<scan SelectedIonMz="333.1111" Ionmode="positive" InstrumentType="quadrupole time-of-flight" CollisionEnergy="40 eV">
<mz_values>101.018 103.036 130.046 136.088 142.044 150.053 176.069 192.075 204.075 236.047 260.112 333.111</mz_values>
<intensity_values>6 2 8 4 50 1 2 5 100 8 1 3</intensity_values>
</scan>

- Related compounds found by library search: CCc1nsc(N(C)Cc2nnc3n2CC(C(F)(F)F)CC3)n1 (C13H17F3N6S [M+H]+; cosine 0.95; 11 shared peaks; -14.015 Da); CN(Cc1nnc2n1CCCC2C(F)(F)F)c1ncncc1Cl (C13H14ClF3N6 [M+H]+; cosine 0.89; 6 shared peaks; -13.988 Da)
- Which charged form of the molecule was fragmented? [M+H]+
- Proposed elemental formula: C12H15F3N6S
- Substructure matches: trifluoromethyl
- Any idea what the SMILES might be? Cc1nsc(N(C)Cc2nnc3n2CC(C(F)(F)F)CC3)n1
